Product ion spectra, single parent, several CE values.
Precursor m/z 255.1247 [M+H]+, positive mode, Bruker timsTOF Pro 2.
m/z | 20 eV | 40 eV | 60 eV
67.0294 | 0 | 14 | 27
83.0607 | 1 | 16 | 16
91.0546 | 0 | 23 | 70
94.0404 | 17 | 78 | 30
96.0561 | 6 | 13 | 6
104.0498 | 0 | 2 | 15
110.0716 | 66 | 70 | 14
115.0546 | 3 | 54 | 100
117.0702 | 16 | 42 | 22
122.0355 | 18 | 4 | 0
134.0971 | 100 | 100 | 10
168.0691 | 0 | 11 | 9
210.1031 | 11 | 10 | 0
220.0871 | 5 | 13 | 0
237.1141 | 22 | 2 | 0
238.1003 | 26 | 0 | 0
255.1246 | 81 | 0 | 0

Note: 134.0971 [C9H12N+] is the top peak at low CE, replaced by 115.0546 [C9H7+] once the energy is high.
Formula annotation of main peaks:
238.1003 C14H12N3O+, 237.1141 C14H13N4+, 220.0871 C14H10N3+, 210.1031 C13H12N3+, 134.0971 C9H12N+, 122.0355 C5H4N3O+, 117.0702 C9H9+, 115.0546 C9H7+
Top-ranked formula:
C14H14N4O
Proposed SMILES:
Nc1nccnc1C(=O)NC1(c2ccccc2)CC1
